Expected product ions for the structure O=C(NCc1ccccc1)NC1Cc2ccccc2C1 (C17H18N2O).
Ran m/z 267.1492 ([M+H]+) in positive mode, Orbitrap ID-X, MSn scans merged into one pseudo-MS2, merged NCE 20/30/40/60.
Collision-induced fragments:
63.023 4 | 65.039 25 | 89.039 5 <C7H5+> | 91.054 100 <C7H7+> | 108.081 8 <C7H10N+> | 115.054 24 <C9H7+> | 117.070 62 <C9H9+> | 134.096 15 <C9H12N+> | 151.087 12 <C8H11N2O+> | 267.150 46 <C17H19N2O+>
